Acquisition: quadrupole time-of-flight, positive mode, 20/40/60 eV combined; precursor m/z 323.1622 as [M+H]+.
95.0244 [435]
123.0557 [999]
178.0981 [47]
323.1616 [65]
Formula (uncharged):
C17H18N6O
Which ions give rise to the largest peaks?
178.0981 C9H12N3O+, 123.0557 C6H7N2O+, 95.0244 C4H3N2O+
Anyone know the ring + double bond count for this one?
12
Please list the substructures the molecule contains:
amide; benzene ring; pyrazole
Name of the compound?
1-[1-(1-ethyl-1H-pyrazole-4-carbonyl)azetidin-3-yl]-4-phenyl-1H-1,2,3-triazole
Which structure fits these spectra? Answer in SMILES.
c1ccccc1-c1cn(C2CN(C(=O)c3cnn(CC)c3)C2)nn1
